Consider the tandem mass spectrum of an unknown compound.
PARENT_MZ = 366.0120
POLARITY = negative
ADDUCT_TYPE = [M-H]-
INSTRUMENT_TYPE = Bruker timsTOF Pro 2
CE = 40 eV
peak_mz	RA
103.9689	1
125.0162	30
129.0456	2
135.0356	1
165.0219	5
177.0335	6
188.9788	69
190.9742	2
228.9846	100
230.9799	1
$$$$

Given [M-H]-, one obtains M = 366.0120 + 1.0073 = 367.0193 Da.
Elemental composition C15H11ClFN3O3S (-0.2 ppm, RDBE 11), picked from 150 formulas within 10 ppm.
The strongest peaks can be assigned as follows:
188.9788 C7H6ClO2S-, loss of C8H4FN3O
125.0162 C7H6Cl-, loss of C8H4FN3O3S
Substructures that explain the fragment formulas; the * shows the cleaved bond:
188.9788 *S(=O)(=O)c1ccc(C)c(Cl)c1
125.0162 *c1ccc(C)c(Cl)c1
Verdict: 3-chloro-N-[5-(4-fluorophenyl)-1,3,4-oxadiazol-2-yl]-4-methylbenzene-1-sulfonamide, formula C15H11ClFN3O3S, SMILES Cc1ccc(S(=O)(=O)Nc2nnc(-c3ccc(F)cc3)o2)cc1Cl.
